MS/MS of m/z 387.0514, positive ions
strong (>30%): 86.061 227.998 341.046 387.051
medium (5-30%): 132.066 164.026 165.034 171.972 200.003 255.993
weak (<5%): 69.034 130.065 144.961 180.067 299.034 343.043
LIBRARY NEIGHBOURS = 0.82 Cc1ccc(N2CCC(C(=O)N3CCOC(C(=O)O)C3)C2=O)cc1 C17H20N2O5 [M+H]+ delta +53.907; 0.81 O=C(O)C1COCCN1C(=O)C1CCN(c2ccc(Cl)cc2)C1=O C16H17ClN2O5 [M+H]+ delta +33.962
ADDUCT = [M+H]+
FORMULA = C16H16Cl2N2O5
PRECURSOR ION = C16H17Cl2N2O5+
FRAGMENTS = 341.046 C15H15Cl2N2O3+; 227.998 C10H8Cl2NO+; 86.061 C4H8NO+
GROUPS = carboxylic acid; amide; lactam; benzene ring; morpholine; aryl chloride
SMILES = O=C(O)C1CN(C(=O)C2CCN(c3cc(Cl)ccc3Cl)C2=O)CCO1
INSTRUMENT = Bruker timsTOF Pro 2
COLLISION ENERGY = stepped 20/40/60 eV
CCS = 185.2
